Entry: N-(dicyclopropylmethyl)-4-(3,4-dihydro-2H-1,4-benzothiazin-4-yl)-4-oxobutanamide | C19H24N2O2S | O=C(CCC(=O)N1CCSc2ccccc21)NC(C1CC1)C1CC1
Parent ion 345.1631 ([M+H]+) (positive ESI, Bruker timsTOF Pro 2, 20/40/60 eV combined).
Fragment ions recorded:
95.0861:100[C7H11+] 67.0545:22[C5H7+] 234.0586:18[C12H12NO2S+] 194.1182:15[C11H16NO2+] 93.0704:12[C7H9+] 152.0529:5[C8H10NS+] 100.0401:4[C4H6NO2+] 91.0551:3[C7H7+]
